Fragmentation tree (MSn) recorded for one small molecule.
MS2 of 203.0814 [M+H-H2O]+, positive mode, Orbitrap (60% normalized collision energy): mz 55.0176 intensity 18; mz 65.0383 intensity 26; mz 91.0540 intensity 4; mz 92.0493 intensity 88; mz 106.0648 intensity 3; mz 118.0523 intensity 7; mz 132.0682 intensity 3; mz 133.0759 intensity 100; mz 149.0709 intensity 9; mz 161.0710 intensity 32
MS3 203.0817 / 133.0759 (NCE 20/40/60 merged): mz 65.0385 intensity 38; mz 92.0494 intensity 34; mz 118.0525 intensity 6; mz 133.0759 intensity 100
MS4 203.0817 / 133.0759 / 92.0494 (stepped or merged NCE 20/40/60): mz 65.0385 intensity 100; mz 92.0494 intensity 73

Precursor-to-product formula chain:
C11H11N2O2+, minus C3H2O2 gives C8H9N2+, minus C2H3N gives C6H6N+
Which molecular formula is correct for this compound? C11H12N2O3. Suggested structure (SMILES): Cn1c(=O)n(CCC(=O)O)c2ccccc21.
